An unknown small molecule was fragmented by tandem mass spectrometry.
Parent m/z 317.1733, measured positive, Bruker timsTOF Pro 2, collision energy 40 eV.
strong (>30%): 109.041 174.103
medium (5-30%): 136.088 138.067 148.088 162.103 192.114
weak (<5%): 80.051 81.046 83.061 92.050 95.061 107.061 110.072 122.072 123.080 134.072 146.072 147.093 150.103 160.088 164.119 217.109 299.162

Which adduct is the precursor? [M+H]+
What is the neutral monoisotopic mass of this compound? 316.1648
Can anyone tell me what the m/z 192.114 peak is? C10H14N3O+
Formula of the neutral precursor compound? C15H20N6O2
Structural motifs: amide, pyrazole
In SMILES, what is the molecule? Cn1nccc1C(=O)NCC1CCC(c2nc(C3CC3)n[nH]2)O1
